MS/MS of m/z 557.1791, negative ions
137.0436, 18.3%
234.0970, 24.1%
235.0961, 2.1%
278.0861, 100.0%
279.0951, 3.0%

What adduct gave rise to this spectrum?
[2M-H]-
Give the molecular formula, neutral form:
C14H17NO3S
What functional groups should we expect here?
carboxylic acid, amide, pyrrolidine, thiophene
State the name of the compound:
1-(4,5,6,7-tetrahydro-1-benzothiophene-2-carbonyl)pyrrolidine-3-carboxylic acid
In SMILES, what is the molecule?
O=C(O)C1CCN(C(=O)c2cc3c(s2)CCCC3)C1
Which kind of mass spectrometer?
Bruker timsTOF Pro 2
CE:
40 eV
Collision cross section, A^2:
223.8
